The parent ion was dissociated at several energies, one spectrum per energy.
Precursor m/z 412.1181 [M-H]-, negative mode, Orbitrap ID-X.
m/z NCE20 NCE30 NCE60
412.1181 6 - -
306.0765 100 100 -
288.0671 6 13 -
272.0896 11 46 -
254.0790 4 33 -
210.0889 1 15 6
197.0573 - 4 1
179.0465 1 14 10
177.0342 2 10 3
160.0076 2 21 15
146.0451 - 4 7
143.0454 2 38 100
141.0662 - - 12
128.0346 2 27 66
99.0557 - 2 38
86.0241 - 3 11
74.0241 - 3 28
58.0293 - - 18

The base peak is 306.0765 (C10H16N3O6S-) when the collision energy is low and 143.0454 (C5H7N2O3-) when it is high.
FRAGMENTS	306.0765 C10H16N3O6S-, 288.0671 C10H14N3O5S-, 272.0896 C10H14N3O6-, 254.0790 C10H12N3O5-, 210.0889 C9H12N3O3-, 179.0465 C8H7N2O3-, 177.0342 C5H9N2O3S-, 160.0076 C5H6NO3S-
FORMULA	C17H23N3O7S
SMILES	NC(CCC(=O)NC(CSCc1ccc(O)cc1)C(=O)NCC(=O)O)C(=O)O
NAME	S-(4-Hydroxybenzyl)glutathione
